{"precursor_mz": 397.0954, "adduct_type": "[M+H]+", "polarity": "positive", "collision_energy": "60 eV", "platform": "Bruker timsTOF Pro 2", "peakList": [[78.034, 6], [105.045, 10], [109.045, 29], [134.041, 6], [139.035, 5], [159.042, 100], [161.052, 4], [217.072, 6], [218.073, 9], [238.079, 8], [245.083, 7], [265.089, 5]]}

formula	C17H15F3N4O2S
smiles	CCn1c(-c2ccccn2)nnc1S(=O)(=O)Cc1cccc(C(F)(F)F)c1
